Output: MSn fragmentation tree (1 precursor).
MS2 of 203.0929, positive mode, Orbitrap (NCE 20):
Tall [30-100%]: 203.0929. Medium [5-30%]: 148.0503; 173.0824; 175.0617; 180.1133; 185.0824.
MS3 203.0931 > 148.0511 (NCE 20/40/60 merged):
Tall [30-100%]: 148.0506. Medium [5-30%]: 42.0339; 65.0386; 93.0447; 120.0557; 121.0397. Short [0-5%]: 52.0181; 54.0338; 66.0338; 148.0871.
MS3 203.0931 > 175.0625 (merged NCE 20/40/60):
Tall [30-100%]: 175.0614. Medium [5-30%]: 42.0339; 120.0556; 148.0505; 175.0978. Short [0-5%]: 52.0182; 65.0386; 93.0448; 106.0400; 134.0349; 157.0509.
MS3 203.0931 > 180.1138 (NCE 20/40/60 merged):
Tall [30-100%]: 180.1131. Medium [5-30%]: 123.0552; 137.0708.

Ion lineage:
C10H11N4O+ -(C3H5N)-> C7H6N3O+
C10H11N4O+ -(C2H4)-> C8H7N4O+
1. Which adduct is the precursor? [M+H-H2O]+
2. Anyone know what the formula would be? C10H12N4O2
3. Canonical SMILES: CCn1cc(-c2nn(C)cc2C(=O)O)cn1
